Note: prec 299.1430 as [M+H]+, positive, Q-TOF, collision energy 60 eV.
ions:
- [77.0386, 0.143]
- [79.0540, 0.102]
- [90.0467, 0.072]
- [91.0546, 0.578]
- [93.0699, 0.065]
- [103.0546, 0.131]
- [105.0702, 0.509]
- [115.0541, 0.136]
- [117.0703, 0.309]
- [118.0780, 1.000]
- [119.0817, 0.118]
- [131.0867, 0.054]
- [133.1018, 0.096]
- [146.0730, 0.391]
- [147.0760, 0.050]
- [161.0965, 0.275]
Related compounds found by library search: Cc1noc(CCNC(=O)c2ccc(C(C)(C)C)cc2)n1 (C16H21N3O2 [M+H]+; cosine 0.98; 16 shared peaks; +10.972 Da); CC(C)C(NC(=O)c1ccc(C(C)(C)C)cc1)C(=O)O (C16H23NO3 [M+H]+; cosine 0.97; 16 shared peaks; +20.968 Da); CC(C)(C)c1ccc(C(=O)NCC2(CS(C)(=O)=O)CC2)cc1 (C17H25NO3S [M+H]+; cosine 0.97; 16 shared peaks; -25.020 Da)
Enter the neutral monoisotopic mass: 298.1351
Which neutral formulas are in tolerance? C14H22N2O3S (+2.0 ppm), C19H19FO2 (-4.0 ppm), C13H25Cl2FN2 (-7.2 ppm); 30 CHNOPSFCl formulas within 10 ppm
Neutral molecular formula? C14H22N2O3S
MS2 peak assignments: 146.0730 C10H10O+; 118.0780 C9H10+; 117.0703 C9H9+
What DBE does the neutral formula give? 5
Substructure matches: amide; sulfonamide; benzene ring
Structure, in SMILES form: CC(C)(C)c1ccc(C(=O)NCCNS(C)(=O)=O)cc1
